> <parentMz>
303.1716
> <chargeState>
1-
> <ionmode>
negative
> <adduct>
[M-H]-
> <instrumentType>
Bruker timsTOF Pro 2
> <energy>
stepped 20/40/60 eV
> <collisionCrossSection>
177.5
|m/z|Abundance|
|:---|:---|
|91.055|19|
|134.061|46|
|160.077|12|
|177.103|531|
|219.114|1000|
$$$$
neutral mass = 304.1787
formula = C17H24N2O3
fragments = 219.114 C12H15N2O2-; 177.103 C10H13N2O-; 134.061 C8H8NO-
groups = amide, alcohol, benzene ring
smiles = Cc1cccc(C(=O)NCCNC(=O)CC2(O)CCCC2)c1
